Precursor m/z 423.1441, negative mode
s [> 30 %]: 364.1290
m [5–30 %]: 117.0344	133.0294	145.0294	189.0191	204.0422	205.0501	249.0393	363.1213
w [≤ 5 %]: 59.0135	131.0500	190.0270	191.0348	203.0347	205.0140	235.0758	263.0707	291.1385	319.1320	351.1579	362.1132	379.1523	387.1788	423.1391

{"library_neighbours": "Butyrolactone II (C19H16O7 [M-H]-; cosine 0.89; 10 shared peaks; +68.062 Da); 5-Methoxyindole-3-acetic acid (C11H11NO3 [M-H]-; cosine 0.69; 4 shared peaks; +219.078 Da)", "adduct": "[M-H]-", "formula": "C24H24O7", "precursor_ion": "C24H23O7-", "fragments": "249.0393 C12H9O6-, 205.0501 C11H9O4-, 204.0422 C11H8O4-, 145.0294 C9H5O2-, 133.0294 C8H5O2-", "class": "Fatty acid esters", "np_class": "Shikimates and Phenylpropanoids / Lignans / Neolignans", "smiles": "COC(=O)C1(Cc2ccc(O)c(CC=C(C)C)c2)OC(=O)C(O)=C1c1ccc(O)cc1", "name": "butyrolactone i", "instrument": "Orbitrap ID-X", "collision_energy": "merged NCE 15/20/60"}
